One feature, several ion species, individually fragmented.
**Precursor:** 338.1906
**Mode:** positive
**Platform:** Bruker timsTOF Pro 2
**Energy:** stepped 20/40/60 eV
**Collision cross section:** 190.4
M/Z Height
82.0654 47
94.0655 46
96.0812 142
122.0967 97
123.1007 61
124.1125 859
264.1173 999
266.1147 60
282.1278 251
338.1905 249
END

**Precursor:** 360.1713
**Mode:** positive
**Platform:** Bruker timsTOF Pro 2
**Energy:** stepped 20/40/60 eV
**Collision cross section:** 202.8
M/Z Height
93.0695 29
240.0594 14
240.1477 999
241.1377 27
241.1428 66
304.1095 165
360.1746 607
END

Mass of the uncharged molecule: 337.1833 from 338.1906 as [M+H]+; 337.1821 from 360.1713 as [M+Na]+.
- Deduce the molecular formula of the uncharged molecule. C17H27N3O2S
- Formula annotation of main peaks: from the [M+H]+ precursor, 282.1278 C13H20N3O2S+, 264.1173 C13H18N3OS+, 124.1125 C8H14N+, 122.0967 C8H12N+, 96.0812 C6H10N+
- In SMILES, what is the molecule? C=CCN1CCC(Nc2ccc(S(=O)(=O)C(C)(C)C)nc2)CC1
